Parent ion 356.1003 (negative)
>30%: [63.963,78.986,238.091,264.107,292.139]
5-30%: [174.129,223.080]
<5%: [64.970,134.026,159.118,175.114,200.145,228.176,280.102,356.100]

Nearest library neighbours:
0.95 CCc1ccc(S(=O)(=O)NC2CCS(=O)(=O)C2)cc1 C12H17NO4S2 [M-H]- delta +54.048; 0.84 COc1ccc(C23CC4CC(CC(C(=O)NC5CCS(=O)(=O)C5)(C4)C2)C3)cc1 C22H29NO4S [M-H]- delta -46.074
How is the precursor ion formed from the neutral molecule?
[M-H]-
What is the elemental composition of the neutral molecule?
C16H23NO4S2
Precursor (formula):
C16H22NO4S2-
Which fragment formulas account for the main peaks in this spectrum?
264.107 C14H18NO2S-; 238.091 C12H16NO2S-; 78.986 CH3O2S-
What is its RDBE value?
6
Inferred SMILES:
O=S1(=O)CCC(NS(=O)(=O)c2ccc(C3CCCCC3)cc2)C1
Instrument:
Bruker timsTOF Pro 2
Which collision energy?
40 eV
CCS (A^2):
191.3
